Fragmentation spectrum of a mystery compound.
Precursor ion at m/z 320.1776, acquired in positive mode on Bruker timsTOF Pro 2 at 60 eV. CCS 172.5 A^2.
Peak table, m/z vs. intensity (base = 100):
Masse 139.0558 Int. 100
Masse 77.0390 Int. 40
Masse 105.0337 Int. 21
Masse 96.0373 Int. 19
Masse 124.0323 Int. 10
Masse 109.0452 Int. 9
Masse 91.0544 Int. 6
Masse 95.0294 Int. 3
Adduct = [M+H]+
Neutral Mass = 319.1696
Diagnostic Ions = 109.0452 = fluorobenzyl; 91.0544 = benzyl/tropylium; 77.0390 = phenyl
Formula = C17H22FN3O2
Rdbe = 8
Smiles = COc1ccc(CN2CCOC(Cn3cc(C)cn3)C2)cc1F
